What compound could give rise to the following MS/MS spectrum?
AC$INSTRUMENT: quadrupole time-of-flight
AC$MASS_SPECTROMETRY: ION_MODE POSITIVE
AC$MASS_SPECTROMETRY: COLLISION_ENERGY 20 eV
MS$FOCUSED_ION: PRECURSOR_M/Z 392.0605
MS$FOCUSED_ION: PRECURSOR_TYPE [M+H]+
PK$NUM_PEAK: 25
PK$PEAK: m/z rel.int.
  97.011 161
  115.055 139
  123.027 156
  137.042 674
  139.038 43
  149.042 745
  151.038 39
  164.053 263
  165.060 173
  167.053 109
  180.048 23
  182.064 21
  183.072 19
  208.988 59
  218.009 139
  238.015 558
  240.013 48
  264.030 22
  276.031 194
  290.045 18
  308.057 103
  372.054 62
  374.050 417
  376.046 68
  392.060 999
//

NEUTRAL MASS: 391.0524
PRECURSOR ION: C16H17F3NO3S2+
FRAGMENTS: 374.050 C16H15F3NO2S2+, 238.015 C8H7F3NO2S+, 165.060 C9H11NS+, 164.053 C9H10NS+, 149.042 C9H9S+, 137.042 C8H9S+, 123.027 C7H7S+, 97.011 C5H5S+
NEUTRAL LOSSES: H2O (water) to 374.050
FORMULA: C16H16F3NO3S2
RDBE: 8
GROUPS: alcohol; sulfonamide; benzene ring; pyrrolidine; thiophene; trifluoromethyl
SMILES: O=S(=O)(c1ccccc1C(F)(F)F)N1CC(CO)C(c2ccsc2)C1
